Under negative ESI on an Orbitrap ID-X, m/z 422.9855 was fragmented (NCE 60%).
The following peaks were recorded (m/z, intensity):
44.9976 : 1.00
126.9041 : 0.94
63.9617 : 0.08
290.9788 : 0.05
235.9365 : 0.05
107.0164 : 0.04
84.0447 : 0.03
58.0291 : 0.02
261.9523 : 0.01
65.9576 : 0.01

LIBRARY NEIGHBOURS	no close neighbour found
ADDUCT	[M+HCOO]-
FORMULA	C12H12FIN2O3
SMILES	CC(=O)NCC1CN(c2ccc(I)c(F)c2)C(=O)O1
